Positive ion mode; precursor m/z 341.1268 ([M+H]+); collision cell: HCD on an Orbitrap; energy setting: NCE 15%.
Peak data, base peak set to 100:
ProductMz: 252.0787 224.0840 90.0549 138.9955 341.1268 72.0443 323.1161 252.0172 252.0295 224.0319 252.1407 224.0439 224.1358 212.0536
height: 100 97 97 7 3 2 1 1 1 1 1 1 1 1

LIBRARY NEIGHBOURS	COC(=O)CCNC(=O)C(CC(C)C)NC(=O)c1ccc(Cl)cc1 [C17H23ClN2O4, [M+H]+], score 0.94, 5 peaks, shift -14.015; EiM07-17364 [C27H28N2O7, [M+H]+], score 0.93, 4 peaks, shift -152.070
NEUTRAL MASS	340.1190
CANDIDATE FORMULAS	C16H21ClN2O4 (+1.6 ppm), C13H23F2N2O2PS (+2.7 ppm), C19H20ClF3 (-3.1 ppm), C14H17FN4O5 (+3.6 ppm), C14H25FO4S2 (+5.0 ppm); 35 CHNOPSFCl formulas within 5 ppm
FORMULA	C16H21ClN2O4
FRAGMENTS	252.0787 C13H15ClNO2+; 224.0840 C12H15ClNO+; 90.0549 C3H8NO2+
RDBE	7
SMILES	CC(C)CC(NC(=O)c1ccc(Cl)cc1)C(=O)NCCC(=O)O
